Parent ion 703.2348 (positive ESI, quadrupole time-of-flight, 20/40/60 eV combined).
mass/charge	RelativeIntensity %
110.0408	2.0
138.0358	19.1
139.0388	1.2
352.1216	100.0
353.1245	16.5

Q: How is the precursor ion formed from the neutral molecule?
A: [2M+H]+
Q: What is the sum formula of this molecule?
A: C18H14FN5O2
Q: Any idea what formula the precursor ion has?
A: C36H29F2N10O4+
